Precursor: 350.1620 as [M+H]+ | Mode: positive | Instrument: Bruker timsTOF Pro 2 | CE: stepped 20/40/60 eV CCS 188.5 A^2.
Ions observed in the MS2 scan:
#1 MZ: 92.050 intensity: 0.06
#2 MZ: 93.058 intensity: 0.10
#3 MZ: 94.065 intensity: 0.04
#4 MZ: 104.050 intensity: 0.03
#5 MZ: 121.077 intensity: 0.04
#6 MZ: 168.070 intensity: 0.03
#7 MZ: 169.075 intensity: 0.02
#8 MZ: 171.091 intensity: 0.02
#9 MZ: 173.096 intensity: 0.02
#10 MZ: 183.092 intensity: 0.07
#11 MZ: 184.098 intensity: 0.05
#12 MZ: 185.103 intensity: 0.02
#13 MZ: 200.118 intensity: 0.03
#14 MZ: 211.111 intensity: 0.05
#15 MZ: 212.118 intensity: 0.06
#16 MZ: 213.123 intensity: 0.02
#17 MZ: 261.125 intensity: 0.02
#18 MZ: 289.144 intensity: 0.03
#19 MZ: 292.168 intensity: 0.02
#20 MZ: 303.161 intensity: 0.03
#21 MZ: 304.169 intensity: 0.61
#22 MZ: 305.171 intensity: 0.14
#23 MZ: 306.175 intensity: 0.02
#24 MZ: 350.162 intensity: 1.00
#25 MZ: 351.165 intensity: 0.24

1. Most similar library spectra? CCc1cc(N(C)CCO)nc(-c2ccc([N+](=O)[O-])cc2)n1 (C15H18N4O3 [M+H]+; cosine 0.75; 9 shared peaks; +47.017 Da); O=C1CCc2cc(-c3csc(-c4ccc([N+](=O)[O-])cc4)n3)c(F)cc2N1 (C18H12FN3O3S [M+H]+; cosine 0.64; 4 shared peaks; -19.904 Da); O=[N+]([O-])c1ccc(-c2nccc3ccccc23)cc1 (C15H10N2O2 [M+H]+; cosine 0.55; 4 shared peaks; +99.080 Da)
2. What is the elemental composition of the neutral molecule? C19H19N5O2
3. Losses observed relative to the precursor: NO2 (a nitro radical) to 304.169
4. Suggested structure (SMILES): CCc1cc(N(C)Cc2ccccn2)nc(-c2ccc([N+](=O)[O-])cc2)n1
